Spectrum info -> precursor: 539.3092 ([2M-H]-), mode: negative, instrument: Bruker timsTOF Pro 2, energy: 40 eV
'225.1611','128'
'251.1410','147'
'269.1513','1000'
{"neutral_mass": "270.1580", "formula": "C13H22N2O4", "precursor_ion": "C26H43N4O8-", "smiles": "CC(C)CC(CNC(=O)C1CCC(=O)N1)CC(=O)O"}
